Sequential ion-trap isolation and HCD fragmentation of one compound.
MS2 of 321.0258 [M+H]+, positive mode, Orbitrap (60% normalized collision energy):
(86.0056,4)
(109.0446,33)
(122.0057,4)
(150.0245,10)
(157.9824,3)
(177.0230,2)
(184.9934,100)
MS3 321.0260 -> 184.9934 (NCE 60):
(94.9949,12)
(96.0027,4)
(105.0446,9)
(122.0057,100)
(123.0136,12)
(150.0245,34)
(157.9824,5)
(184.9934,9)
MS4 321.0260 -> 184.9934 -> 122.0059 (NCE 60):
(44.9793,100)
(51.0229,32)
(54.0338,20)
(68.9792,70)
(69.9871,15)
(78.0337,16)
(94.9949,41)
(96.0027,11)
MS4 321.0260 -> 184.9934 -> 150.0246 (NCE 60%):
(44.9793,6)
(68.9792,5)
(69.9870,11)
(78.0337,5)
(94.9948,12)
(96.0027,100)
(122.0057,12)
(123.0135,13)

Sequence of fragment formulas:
C15H11ClFN2OS+ -(C8H5FO)-> C7H6ClN2S+ -(Cl)-> C7H6N2S+
Molecular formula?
C15H10ClFN2OS
Q: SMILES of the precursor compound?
O=C(Cc1ccc(F)cc1)Nc1nc2c(Cl)cccc2s1
